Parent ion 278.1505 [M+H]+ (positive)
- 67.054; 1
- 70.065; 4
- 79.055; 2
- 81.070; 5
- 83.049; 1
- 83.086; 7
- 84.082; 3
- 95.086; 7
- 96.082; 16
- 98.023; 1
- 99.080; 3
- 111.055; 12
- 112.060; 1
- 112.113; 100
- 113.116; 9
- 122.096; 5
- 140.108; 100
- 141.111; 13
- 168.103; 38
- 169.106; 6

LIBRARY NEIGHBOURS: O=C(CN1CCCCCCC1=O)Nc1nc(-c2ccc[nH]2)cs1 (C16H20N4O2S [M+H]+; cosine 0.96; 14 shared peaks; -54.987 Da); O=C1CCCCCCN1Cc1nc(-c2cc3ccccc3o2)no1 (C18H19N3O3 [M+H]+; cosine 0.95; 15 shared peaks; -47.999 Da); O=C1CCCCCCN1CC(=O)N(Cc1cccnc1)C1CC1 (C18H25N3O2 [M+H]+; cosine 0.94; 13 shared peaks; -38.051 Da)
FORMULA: C14H19N3O3
PRECURSOR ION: C14H20N3O3+
GROUPS: amide, lactam, pyridine
SMILES: O=C(CN1CCCCCCC1=O)Nc1ncccc1O
INSTRUMENT: Bruker timsTOF Pro 2
COLLISION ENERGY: 40 eV
CCS: 162.1
